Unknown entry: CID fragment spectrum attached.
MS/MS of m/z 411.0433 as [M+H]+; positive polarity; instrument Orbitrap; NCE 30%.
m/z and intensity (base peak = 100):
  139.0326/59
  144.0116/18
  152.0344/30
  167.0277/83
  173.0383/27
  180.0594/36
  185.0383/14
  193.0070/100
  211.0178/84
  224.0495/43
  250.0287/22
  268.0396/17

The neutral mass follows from [M+H]+ as 411.0433 - 1.0073 = 410.0360 Da.
Mass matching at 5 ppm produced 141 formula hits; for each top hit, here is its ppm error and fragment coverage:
C15H11F5N2O4S +0.1 ppm, 100%
C14H12FN6O4PS -0.5 ppm, 100%
C13H8F2N8O4S +0.7 ppm, 100%
C15H14N4O6S2 +1.3 ppm, 100%
Fragment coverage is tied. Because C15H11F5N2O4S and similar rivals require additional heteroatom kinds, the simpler C15H14N4O6S2 is chosen (+1.3 ppm; RDBE 11).
Fragment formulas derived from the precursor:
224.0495 C9H10N3O2S+, loss of C6H5NO4S
211.0178 C8H7N2O3S+, loss of C7H8N2O3S
193.0070 C8H5N2O2S+, loss of C7H10N2O4S
180.0594 C8H10N3S+, loss of C7H5NO6S
167.0277 C7H7N2OS+, loss of C8H8N2O5S
152.0344 C7H6NO3+, loss of C8H9N3O3S2
139.0326 C6H7N2S+, loss of C9H8N2O6S
Cleavage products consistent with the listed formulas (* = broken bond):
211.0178 *C(=O)C(=CCC(=O)O)c1csc(N)n1
193.0070 *C(=O)CC=C(C(*)=O)c1csc(N)n1
139.0326 *CC=C(*)c1csc(N)n1
Any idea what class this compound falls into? Lactams / Beta lactams
Thus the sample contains ceftibuten (C15H14N4O6S2), drawn as n1c(C(=CCC(=O)O)C(=O)NC2C(=O)N3C(C(=O)O)=CCSC23)csc1N.
Chiral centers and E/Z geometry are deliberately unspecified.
